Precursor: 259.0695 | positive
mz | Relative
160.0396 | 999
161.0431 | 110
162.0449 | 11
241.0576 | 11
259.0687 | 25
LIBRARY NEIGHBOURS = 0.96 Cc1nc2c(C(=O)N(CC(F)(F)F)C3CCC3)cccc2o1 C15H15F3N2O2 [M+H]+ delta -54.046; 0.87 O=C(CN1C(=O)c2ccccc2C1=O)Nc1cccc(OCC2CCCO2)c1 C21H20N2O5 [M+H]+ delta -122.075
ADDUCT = [M+H]+
CANDIDATE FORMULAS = C14H11FN2S (-1.8 ppm), C8H19ClN2OS2 (-2.0 ppm), C8H10F4N2O3 (-2.1 ppm), C11H9F3N2O2 (+2.4 ppm), C13H16ClFS (-8.9 ppm); 27 CHNOPSFCl formulas within 10 ppm
FORMULA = C11H9F3N2O2
SMILES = O=C(NCC(F)(F)F)c1cccc2oc(C)nc12
INSTRUMENT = Bruker timsTOF Pro 2
COLLISION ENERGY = 20 eV
CCS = 150.5
